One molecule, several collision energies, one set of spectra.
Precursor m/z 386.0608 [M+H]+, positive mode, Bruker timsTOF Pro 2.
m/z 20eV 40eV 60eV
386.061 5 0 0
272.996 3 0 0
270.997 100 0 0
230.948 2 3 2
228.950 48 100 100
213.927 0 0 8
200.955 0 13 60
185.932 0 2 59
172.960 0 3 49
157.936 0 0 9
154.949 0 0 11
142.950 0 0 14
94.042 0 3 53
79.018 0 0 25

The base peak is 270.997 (C11H12BrO3+) when the collision energy is low and 228.950 (C8H6BrO3+) when it is high.
Question: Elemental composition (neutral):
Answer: C16H20BrNO5
Question: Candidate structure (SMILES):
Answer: CCCOc1c(Br)cc(C(=O)N2CCCC2C(=O)O)cc1OC
